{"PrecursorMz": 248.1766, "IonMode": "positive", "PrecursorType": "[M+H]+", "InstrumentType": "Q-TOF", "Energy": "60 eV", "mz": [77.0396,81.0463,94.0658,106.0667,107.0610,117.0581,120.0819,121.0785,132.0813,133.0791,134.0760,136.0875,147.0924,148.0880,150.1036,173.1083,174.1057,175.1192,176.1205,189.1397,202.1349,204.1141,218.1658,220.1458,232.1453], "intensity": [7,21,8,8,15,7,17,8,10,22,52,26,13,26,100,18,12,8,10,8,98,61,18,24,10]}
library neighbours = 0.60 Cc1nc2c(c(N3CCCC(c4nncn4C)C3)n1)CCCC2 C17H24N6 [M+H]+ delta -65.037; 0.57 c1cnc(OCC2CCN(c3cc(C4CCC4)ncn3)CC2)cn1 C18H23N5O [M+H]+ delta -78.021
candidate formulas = C11H22FN3O2 (-1.1 ppm), C12H26NO2P (-3.2 ppm), C14H21N3O (+3.5 ppm), C13H26ClNO (-3.9 ppm), C7H18FN9 (+9.7 ppm)
formula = C14H21N3O
smiles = CC(C)c1nccc(N2CCC3(CCO3)CC2)n1
